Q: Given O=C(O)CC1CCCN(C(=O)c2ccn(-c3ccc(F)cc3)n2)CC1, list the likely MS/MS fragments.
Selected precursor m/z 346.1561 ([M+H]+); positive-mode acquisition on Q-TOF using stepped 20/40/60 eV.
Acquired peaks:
mz	RelativeIntensity	annotation
107.0298	2.5
134.0410	16.2
141.0456	3.3
160.0440	6.0	C9H5FN2+
161.0515	3.7	C9H6FN2+
189.0472	100.0	C10H6FN2O+
328.1461	8.7	C18H19FN3O2+
346.1565	42.0	C18H21FN3O3+
